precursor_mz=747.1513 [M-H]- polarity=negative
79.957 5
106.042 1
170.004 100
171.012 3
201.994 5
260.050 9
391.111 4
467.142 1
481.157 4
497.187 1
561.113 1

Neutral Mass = 748.1583
Formula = C37H36N2O9S3
Fragments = 171.012 C7H7O3S-, 170.004 C7H6O3S-, 79.957 O3S-
Diagnostic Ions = 79.957 = SO3 radical anion
Rdbe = 21
Class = Benzene and substituted derivatives / Phenylmethylamines
Groups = aniline nitrogen; sulfonic acid; benzene ring
Smiles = CCN(Cc1cccc(S(=O)(=O)[O-])c1)c1ccc(C(=C2C=CC(=[N+](CC)Cc3cccc(S(=O)(=O)O)c3)C=C2)c2ccccc2S(=O)(=O)O)cc1
Name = Brillant blue
Instrument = Orbitrap ID-X
Collision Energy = 60% (normalized)
